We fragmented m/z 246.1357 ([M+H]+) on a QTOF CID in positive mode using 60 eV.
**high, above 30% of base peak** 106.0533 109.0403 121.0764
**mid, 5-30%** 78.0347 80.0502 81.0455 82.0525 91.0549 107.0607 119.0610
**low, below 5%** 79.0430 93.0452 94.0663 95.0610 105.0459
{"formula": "C12H15N5O", "name": "5-[2-(1H-imidazol-2-yl)pyrrolidine-1-carbonyl]-1-methyl-1H-pyrazole", "smiles": "Cn1nccc1C(=O)N1CCCC1c1ncc[nH]1"}
